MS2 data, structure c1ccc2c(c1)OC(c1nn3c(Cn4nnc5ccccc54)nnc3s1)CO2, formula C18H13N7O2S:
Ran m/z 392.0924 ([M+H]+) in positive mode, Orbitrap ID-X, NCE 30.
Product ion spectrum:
273.0442 100
83.9900 89
274.0521 51
256.0651 29
135.0439 19
392.0921 16
284.0715 10
153.0227 9
166.0307 9
203.0385 4
107.0489 2
231.0333 2
